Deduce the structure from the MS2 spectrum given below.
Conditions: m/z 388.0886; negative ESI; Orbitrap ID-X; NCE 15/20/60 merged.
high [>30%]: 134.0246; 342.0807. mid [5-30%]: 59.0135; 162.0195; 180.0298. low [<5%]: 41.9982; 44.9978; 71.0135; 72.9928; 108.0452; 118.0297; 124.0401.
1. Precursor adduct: [M+HCOO]-
2. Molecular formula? C14H17NO9
3. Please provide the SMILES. O=C1C(OC2OC(CO)C(O)C(O)C2O)Oc2ccccc2N1O
4. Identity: DIBOA beta-D-glucoside
5. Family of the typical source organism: Acanthaceae
